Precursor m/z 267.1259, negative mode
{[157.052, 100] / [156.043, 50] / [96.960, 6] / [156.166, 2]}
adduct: [M-H]-
formula: C15H16N4O
fragments: 157.052 C8H5N4-
smiles: c1ccc2c(-c3noc(CCC4CCC4)n3)n[nH]c2c1
name: 3-[5-(2-cyclobutylethyl)-1,2,4-oxadiazol-3-yl]-1H-indazole
instrument: Bruker timsTOF Pro 2
collision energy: 20/40/60 eV combined
ccs: 176.7
